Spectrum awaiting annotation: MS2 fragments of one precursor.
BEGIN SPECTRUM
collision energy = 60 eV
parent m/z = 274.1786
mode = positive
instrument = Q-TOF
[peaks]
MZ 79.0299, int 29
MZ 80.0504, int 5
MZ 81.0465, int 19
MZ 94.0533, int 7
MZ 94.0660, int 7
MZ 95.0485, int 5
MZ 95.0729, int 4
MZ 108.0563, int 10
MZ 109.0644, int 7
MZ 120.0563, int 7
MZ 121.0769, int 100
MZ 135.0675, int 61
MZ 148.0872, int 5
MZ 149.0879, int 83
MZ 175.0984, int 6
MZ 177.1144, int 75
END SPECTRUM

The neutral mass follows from [M+H]+ as 274.1786 - 1.0073 = 273.1713 Da.
Within 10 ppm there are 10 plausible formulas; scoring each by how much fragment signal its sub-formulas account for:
C10H20FN7O 0.0 ppm, 45%
C13H19N7 +4.1 ppm, 76%
C10H23N7S -8.2 ppm, 41%
Chosen: C13H19N7. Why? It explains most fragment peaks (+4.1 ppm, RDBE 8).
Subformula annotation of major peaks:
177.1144 C9H13N4+, loss of C4H7N3
135.0675 C6H7N4+, loss of C7H13N3
121.0769 C7H9N2+, loss of C6H11N5
109.0644 C5H7N3+, loss of C8H13N4
108.0563 C5H6N3+, loss of C8H14N4
81.0465 C4H5N2+, loss of C9H15N5
79.0299 C4H3N2+, loss of C9H17N5
Spectrum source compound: c1cn(CCCNc2cc(N3CCCC3)ncn2)nn1, C13H19N7.
